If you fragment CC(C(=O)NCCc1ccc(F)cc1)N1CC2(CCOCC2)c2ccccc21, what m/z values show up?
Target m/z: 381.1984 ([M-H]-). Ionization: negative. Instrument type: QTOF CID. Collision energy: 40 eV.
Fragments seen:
109.0460, 30%
155.0732, 4%
158.0976, 13%
170.0968, 20%
170.0997, 6%
172.0771, 3%
188.1080, 100%
192.0827, 11%
259.1447, 7%
259.1491, 4%
363.1877, 4%
381.1980, 9%
CCS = 193.7
